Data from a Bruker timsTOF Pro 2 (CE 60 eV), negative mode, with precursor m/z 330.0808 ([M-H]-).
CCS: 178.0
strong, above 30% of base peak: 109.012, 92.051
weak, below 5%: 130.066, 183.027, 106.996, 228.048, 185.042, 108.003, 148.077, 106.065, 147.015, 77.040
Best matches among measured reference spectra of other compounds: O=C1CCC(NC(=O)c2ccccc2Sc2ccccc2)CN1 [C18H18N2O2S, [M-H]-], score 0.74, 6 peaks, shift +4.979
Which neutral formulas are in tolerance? C8H19FN5O4PS (+0.4 ppm), C17H17NO4S (+0.7 ppm), C16H15FN3O2P (-1.6 ppm), C10H14F5N5S (-2.8 ppm); 65 CHNOPSFCl formulas within 10 ppm
Determine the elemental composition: C17H17NO4S
Product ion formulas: 183.027 C12H7S-; 130.066 C9H8N-; 109.012 C6H5S-; 106.996 C6H3S-; 92.051 C6H6N-
Top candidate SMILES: CC(O)(CNC(=O)c1ccccc1Sc1ccccc1)C(=O)O
